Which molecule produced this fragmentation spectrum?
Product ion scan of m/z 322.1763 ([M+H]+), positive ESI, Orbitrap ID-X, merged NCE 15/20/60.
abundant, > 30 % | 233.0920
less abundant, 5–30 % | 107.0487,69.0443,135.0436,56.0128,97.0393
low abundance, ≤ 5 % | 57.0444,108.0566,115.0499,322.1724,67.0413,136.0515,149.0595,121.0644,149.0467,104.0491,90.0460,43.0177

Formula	C16H23N3O4
Smiles	COc1cc(CNC(C)(C)CO)ccc1OCc1nc(C)no1
